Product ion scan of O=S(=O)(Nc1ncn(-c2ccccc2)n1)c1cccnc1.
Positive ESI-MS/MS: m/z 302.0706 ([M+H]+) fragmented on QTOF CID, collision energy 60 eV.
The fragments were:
>30% at m/z 79.0418, 91.0416.
5-30% at m/z 77.0382, 104.0495, 105.0450, 106.0523, 133.0634, 196.0867.
<5% at m/z 160.0732.
CCS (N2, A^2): 173.0
